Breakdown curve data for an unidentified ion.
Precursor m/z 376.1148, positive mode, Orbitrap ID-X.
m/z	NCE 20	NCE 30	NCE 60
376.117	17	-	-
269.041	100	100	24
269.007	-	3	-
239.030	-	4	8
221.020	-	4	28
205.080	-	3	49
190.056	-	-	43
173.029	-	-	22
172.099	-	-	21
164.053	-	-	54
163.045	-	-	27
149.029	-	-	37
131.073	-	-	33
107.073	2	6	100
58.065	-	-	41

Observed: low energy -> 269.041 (C11H13N2O2S2+) base peak; high energy -> 107.073 (C7H9N+) base peak.
Adduct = [M+H]+
Fragments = 269.041 C11H13N2O2S2+, 221.020 C10H9N2S2+, 205.080 C11H13N2S+, 190.056 C10H10N2S+, 107.073 C7H9N+
Formula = C18H21N3O2S2
Name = 4-(3,4-DIMETHYL-1H-PYRAZOL-5-YL)-2,5-DIMETHYL-N-(3-METHYLPHENYL)THIOPHENE-3-SULFONAMIDE
Smiles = c1cc(C)cc(NS(=O)(=O)c2c(C)sc(C)c2-c2n[nH]c(C)c2C)c1
